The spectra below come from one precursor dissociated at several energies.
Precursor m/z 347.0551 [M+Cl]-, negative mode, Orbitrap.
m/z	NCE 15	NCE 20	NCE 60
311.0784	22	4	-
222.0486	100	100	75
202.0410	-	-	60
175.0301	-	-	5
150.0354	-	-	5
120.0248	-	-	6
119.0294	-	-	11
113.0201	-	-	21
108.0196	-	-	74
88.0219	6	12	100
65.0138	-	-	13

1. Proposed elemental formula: C13H14F2N4OS
2. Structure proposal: CC(C(N)=S)C(O)(Cn1cncn1)c1cc(F)ccc1F
